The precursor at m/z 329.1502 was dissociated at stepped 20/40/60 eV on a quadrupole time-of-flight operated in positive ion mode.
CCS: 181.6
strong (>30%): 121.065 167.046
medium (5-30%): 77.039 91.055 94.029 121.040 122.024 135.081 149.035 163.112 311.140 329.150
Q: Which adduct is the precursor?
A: [M+H]+
Q: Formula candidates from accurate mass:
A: C18H20N2O4 (+1.9 ppm), C14H24F3O3P (+4.3 ppm), C11H17FN8O3 (+6.6 ppm), C13H18F2N6O2 (-9.2 ppm); 50 CHNOPSFCl formulas within 10 ppm
Q: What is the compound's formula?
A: C18H20N2O4
Q: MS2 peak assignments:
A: 167.046 C7H7N2O3+, 163.112 C11H15O+, 91.055 C7H7+
Q: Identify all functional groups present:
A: carboxylic acid; amide; methoxy; benzene ring; pyridine
Q: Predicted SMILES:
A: COc1cccc(C(C)(C)CNC(=O)c2cccc(C(=O)O)n2)c1
Q: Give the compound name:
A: 6-{[2-(3-methoxyphenyl)-2-methylpropyl]carbamoyl}pyridine-2-carboxylic acid
